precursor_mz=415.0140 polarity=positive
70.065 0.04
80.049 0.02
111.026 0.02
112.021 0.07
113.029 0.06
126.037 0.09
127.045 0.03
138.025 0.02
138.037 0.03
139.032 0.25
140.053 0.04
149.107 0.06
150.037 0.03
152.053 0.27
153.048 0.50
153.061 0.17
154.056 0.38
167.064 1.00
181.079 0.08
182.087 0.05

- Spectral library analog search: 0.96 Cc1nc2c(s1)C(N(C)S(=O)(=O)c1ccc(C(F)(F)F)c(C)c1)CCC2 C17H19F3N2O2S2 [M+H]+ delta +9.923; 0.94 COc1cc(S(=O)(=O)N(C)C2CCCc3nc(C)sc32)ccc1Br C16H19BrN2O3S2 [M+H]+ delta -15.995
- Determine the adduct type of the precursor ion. [M+H]+
- Formula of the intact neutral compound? C16H19BrN2O2S2
- Any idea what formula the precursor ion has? C16H20BrN2O2S2+
- MS2 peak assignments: 181.079 C9H13N2S+; 167.064 C8H11N2S+; 154.056 C7H10N2S+; 153.061 C8H11NS+; 153.048 C7H9N2S+; 152.053 C8H10NS+; 139.032 C6H7N2S+; 126.037 C6H8NS+
- What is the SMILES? CN(C1CCCc2nc(C)sc21)S(=O)(=O)c1cc(C)ccc1Br
- Which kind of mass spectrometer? Orbitrap ID-X
- CE: NCE 60%
